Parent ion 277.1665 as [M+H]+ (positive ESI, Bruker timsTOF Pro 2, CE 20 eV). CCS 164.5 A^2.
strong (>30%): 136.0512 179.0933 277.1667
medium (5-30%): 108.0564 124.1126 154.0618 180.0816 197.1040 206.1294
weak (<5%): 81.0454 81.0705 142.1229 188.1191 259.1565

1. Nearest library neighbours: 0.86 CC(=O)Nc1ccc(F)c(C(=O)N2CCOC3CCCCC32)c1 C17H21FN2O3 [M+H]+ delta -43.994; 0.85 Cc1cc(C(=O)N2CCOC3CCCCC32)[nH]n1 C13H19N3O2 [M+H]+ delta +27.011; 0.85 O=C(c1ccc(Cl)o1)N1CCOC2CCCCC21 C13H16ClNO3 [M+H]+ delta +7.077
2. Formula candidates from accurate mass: C11H21FN4O3 (-2.0 ppm), C14H20N4O2 (+2.2 ppm), C12H25N2O3P (-3.8 ppm), C14H28OS2 (+3.9 ppm), C13H25ClN2O2 (-4.5 ppm); 8 CHNOPSFCl formulas within 10 ppm
3. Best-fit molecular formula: C14H20N4O2
4. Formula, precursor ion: C14H21N4O2+
5. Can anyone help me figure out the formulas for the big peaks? 206.1294 C11H16N3O+, 197.1040 C8H13N4O2+, 179.0933 C8H11N4O+, 136.0512 C6H6N3O+, 124.1126 C8H14N+, 108.0564 C5H6N3+, 81.0454 C4H5N2+
6. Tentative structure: CNc1cnc(C(=O)N2CCOC3(CCCC3)C2)cn1
